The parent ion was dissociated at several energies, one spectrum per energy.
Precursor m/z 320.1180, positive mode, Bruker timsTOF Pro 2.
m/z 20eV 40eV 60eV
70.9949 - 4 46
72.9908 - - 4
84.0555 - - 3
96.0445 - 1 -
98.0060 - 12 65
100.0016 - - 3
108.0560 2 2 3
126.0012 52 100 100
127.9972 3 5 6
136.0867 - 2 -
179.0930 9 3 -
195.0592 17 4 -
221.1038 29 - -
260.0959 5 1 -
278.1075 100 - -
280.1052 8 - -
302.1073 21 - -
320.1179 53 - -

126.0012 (C5H4NOS+) becomes the base peak at high energy, while 278.1075 (C12H16N5OS+) holds that role at low energy.
1. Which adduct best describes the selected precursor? [M+H]+
2. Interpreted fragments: 302.1073 C14H16N5OS+, 278.1075 C12H16N5OS+, 221.1038 C10H13N4O2+, 195.0592 C9H11N2OS+, 126.0012 C5H4NOS+, 98.0060 C4H4NS+
3. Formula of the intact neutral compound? C14H17N5O2S
4. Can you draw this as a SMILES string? CC(=O)Nc1ccn(C2CCN(C(=O)c3scnc3C)C2)n1
